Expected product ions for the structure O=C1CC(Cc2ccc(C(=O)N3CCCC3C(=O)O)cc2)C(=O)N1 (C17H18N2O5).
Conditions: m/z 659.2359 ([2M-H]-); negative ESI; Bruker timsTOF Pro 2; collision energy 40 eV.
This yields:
329.115 999
285.126 114
232.097 59
188.107 67
